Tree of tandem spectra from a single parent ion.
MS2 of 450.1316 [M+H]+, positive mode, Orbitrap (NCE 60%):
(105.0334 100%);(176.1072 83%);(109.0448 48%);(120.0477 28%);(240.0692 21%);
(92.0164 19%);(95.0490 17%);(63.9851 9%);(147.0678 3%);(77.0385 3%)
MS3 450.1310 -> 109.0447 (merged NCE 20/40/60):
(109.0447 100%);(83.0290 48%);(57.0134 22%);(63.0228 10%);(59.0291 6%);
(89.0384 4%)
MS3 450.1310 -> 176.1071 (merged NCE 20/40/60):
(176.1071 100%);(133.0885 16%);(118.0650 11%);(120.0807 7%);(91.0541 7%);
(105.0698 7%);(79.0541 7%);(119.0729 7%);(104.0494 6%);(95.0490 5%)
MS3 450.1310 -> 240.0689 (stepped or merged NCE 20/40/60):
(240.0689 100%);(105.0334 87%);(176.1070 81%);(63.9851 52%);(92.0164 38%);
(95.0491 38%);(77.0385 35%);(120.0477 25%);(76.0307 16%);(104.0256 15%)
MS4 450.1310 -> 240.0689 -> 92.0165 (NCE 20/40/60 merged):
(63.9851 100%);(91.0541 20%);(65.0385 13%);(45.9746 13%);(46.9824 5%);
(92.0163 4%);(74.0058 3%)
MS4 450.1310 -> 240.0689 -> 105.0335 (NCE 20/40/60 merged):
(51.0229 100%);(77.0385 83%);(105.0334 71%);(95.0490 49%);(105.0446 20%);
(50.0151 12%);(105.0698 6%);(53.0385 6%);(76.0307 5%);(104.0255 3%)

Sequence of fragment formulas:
C21H25FN3O3S2+ -(C14H19N3O3S2)-> C7H6F+
C21H25FN3O3S2+ -(C10H11FN2S)-> C11H14NO3S+ -(C9H8O2)-> C2H6NOS+
C21H25FN3O3S2+ -(C10H11FN2S)-> C11H14NO3S+ -(C4H9NO2S)-> C7H5O+
{"formula": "C21H24FN3O3S2", "smiles": "CCN(CC)S(=O)(=O)c1ccc(C(=O)N2CCN=C2SCc2cccc(F)c2)cc1"}
